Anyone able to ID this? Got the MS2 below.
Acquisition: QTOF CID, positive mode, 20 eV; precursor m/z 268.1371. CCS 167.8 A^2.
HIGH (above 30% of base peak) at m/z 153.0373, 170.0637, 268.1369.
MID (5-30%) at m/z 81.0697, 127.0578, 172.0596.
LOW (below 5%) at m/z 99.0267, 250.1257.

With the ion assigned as [M+H]+, the free molecule has mass 268.1371 - 1.0073 = 267.1298.
10 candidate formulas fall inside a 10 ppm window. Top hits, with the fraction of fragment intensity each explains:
C7H21N7S2 -0.6 ppm, 13%
C14H21NO2S +2.0 ppm, 95%
C11H22FNO3S -2.3 ppm, 13%
C9H22ClN5S +5.2 ppm, 36%
C7H18FN7OS +7.7 ppm, 73%
Formula C14H21NO2S matches the most product ion signal (+2.0 ppm, 5 rings plus double bonds).
Which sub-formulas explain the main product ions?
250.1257 C14H20NOS+, loss of water (H2O)
170.0637 C8H12NOS+, loss of C6H10O
153.0373 C8H9OS+, loss of C6H13NO
127.0578 C7H11S+, loss of C7H11NO2
81.0697 C6H9+, loss of C8H13NO2S
These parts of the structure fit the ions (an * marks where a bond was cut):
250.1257 *C1CCC(NC(=O)c2cc(C)c(CC)s2)CC1
170.0637 *NC(=O)c1cc(C)c(CC)s1
153.0373 *C(=O)c1cc(C)c(CC)s1
127.0578 *c1cc(C)c(CC)s1
Compound: C(C)c1sc(C(=O)NC2CCC(O)CC2)cc1C; Formula: C14H21NO2S
